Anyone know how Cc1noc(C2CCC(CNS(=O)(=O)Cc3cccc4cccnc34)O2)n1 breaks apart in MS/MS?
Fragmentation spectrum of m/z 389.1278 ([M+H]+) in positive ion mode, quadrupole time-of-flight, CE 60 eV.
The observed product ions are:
115.0546	68
116.0511	29
141.0576	56
142.0654	999
